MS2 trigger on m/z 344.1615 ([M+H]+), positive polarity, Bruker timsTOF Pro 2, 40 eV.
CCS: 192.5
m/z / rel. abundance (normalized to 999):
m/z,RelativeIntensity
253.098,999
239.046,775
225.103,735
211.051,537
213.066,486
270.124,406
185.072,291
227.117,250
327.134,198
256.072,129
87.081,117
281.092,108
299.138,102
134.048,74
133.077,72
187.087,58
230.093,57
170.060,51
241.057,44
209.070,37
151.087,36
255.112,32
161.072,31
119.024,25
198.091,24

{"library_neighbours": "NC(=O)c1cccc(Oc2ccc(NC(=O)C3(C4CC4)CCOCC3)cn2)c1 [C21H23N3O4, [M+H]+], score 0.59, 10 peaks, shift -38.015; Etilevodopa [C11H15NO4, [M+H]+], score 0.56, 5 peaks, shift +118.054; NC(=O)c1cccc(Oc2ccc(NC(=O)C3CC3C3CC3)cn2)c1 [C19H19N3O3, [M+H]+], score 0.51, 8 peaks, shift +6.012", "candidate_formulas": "C14H28F2NO2PS (-1.2 ppm), C16H26NO5P (-1.9 ppm), C18H21N3O4 (+3.0 ppm), C12H23F2N3O6 (-3.7 ppm), C17H24F2NO2P (+8.6 ppm); 50 CHNOPSFCl formulas within 10 ppm", "formula": "C18H21N3O4", "precursor_ion": "C18H22N3O4+", "fragments": "253.098 C15H13N2O2+; 239.046 C13H7N2O3+; 225.103 C14H13N2O+; 213.066 C12H9N2O2+; 211.051 C12H7N2O2+", "groups": "amide, benzene ring, pyridine", "smiles": "n1cc(NC(=O)C(CC)OCC)ccc1Oc1cccc(C(N)=O)c1"}
